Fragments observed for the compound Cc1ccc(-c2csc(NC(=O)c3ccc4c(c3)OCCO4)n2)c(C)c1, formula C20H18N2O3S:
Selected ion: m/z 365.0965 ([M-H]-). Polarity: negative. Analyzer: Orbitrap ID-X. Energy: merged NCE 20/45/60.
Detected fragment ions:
moz = { 69.034, 81.034, 97.029, 107.013, 148.022, 175.014, 188.053, 202.056, 203.045, 329.053, 337.064, 365.095 };
h = { 4, 3, 3, 5, 8, 11, 47, 5, 30, 43, 13, 100 };
assignment = ["", "C5H5O-", "", "C6H3O2-", "", "", "C11H10NS-", "", "", "", "C18H13N2O3S-", "C20H17N2O3S-"]
